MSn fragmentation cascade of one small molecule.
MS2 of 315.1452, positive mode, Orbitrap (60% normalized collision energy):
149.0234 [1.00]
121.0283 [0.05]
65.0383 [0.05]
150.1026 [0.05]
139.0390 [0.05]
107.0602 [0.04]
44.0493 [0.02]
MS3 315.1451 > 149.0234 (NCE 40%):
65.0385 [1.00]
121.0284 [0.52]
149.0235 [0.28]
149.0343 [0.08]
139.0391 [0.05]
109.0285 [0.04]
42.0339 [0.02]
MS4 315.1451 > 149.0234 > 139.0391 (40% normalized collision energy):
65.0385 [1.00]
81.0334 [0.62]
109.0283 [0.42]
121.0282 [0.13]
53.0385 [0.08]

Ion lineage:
C16H19N4O3+ -(C8H14N4)-> C8H5O3+
Ion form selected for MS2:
[M+H]+
Formula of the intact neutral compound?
C16H18N4O3
Which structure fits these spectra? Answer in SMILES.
Cc1cc(N(C)C)nc(CNC(=O)c2ccc3c(c2)OCO3)n1
